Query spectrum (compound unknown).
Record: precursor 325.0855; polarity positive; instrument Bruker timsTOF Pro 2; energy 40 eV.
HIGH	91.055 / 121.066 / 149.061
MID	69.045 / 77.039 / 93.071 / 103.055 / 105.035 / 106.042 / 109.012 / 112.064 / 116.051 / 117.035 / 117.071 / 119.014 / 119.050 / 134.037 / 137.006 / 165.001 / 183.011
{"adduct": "[M+H]+", "formula": "C14H16N2O5S", "smiles": "COC(=O)c1cccc(S(=O)(=O)Nc2c(C)noc2C)c1C", "name": "methyl 3-[(3,5-dimethyl-1,2-oxazol-4-yl)sulfamoyl]-2-methylbenzoate"}
